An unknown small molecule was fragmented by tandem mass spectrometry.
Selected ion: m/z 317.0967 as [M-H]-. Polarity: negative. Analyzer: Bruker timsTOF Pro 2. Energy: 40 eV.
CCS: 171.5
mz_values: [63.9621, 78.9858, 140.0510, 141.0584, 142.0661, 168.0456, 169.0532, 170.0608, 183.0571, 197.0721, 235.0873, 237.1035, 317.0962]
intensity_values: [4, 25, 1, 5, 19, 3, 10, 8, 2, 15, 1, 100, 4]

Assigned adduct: [M-H]-. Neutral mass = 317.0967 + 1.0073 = 318.1040 Da.
Accurate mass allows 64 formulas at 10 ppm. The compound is C16H18N2O3S (+0.5 ppm, 9 rings plus double bonds).
Explained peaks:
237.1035 C15H13N2O-, loss of CH4O2S
197.0721 C12H9N2O-, loss of C4H8O2S
170.0608 C11H8NO-, loss of C5H9NO2S
169.0532 C11H7NO-, loss of C5H10NO2S
142.0661 C10H8N-, loss of C6H9NO3S
78.9858 CH3O2S-, loss of C15H14N2O
63.9621 O2S-, loss of C16H17N2O
Fragment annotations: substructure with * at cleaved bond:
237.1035 *C1CCN(C(=O)c2c[nH]cc2-c2ccccc2)C1
170.0608 *C(=O)c1c[nH]cc1-c1ccccc1
169.0532 *C(=O)c1c[nH]cc1-c1ccccc1
142.0661 *c1c[nH]cc1-c1ccccc1
Confirmed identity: 3-(3-methanesulfonylpyrrolidine-1-carbonyl)-4-phenyl-1H-pyrrole, C16H18N2O3S, c1ccc(-c2c[nH]cc2C(=O)N2CCC(S(C)(=O)=O)C2)cc1
